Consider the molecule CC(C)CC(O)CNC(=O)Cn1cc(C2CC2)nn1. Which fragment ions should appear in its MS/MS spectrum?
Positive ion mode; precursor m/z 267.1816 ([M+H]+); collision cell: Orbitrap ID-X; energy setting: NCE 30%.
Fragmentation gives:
strong (>30%): 55.054 67.054 83.085 94.065 100.112 155.118 208.144
medium (5-30%): 60.044 82.065 96.080 110.071 112.075 112.112 122.060 126.066 139.086 140.071 267.182
